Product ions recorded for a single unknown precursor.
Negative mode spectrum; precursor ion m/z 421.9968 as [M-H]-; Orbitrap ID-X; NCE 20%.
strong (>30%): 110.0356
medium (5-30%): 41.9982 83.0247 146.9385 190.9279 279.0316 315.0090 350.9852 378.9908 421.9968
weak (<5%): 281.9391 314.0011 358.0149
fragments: 378.9908 C16H10Cl3N4O-, 110.0356 C4H4N3O-, 41.9982 CNO-
neutral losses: CHNO (isocyanic acid) to 378.9908
formula: C17H12Cl3N5O2
smiles: C(c1cc(Cl)c(C(=O)c2ccc(Cl)cc2)c(Cl)c1)n1nnc(C(N)=O)c1N
name: Carboxyamidotriazole
